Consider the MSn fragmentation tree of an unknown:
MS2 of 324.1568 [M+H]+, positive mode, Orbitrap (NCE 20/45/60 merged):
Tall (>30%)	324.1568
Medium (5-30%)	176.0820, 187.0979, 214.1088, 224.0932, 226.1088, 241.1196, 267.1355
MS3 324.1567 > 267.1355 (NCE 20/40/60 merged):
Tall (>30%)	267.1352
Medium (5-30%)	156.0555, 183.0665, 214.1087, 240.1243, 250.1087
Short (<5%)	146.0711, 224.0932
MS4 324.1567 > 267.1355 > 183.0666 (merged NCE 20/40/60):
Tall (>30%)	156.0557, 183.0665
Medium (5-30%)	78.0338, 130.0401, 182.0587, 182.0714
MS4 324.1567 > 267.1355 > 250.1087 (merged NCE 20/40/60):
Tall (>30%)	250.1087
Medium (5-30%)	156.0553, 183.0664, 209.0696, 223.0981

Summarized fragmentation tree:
C16H18N7O+ -(C2H3NO)-> C14H15N6+ -(H3N)-> C14H12N5+
{"formula": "C16H17N7O", "smiles": "O=C1NCCC1n1cc(Nc2nccn3nc(C4CC4)cc23)cn1"}
